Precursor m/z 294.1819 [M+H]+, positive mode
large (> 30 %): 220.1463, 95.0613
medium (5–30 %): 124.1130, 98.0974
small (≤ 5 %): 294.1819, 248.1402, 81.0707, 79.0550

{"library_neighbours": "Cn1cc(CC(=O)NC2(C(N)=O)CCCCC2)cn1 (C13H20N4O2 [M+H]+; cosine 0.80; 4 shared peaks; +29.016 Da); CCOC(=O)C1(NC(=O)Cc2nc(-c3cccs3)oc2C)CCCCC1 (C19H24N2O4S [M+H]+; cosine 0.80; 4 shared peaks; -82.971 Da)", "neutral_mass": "293.1739", "candidate_formulas": "C15H23N3O3 (+2.3 ppm), C13H28NO4P (-3.3 ppm), C10H24ClN7O (+5.2 ppm), C8H20FN9O2 (+7.6 ppm); 13 CHNOPSFCl formulas within 10 ppm", "formula": "C15H23N3O3", "fragments": "220.1463 C12H18N3O+, 124.1130 C8H14N+, 98.0974 C6H12N+, 95.0613 C5H7N2+, 81.0707 C6H9+", "smiles": "CCOC(=O)C1(NC(=O)C(C)n2cccn2)CCCCC1", "instrument": "Bruker timsTOF Pro 2", "collision_energy": "20/40/60 eV combined", "ccs": "168.7"}
